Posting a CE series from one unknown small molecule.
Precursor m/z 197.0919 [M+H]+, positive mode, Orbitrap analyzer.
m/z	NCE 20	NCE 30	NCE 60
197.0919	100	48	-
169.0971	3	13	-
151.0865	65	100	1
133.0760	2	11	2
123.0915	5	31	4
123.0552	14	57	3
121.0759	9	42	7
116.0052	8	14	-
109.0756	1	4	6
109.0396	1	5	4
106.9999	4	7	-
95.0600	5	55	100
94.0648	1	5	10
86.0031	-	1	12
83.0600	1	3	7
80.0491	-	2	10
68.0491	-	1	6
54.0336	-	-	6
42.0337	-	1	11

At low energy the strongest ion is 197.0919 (C9H13N2O3+), but at high energy 95.0600 (C5H7N2+) outgrows it.
Question: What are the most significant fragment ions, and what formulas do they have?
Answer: 169.0971 C8H13N2O2+; 151.0865 C8H11N2O+; 133.0760 C8H9N2+; 123.0915 C7H11N2+; 123.0552 C6H7N2O+; 121.0759 C7H9N2+; 95.0600 C5H7N2+; 80.0491 C5H6N+
Question: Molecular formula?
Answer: C9H12N2O3
Question: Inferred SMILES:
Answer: Cn1cc(C2CCOC2C(=O)O)cn1
